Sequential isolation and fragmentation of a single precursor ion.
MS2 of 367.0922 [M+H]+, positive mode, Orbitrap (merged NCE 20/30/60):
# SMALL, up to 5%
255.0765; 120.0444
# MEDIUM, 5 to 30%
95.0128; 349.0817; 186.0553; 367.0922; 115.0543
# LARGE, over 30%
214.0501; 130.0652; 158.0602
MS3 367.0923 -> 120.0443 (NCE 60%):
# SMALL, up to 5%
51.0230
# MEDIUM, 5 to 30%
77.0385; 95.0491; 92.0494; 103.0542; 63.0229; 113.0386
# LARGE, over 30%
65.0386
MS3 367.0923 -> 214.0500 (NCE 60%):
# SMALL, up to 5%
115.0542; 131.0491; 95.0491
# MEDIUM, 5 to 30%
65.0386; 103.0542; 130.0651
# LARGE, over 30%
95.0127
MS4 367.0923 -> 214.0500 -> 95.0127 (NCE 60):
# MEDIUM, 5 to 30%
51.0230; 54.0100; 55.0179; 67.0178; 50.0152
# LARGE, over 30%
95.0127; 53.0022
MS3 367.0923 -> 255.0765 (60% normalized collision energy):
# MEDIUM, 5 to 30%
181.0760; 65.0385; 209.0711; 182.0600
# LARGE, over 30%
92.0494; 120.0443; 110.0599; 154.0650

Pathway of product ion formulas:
C19H15N2O6+ -(C12H9NO5)-> C7H6NO+
C19H15N2O6+ -(C7H7NO3)-> C12H8NO3+ -(C7H5NO)-> C5H3O2+
C19H15N2O6+ -(C5H4O3)-> C14H11N2O3+
formula: C19H14N2O6
class: Benzenoids > Benzene and substituted derivatives > Anilides
smiles: c1(C(=O)Nc2ccc(O)c(C(=O)O)c2)cccc(NC(=O)c2ccco2)c1
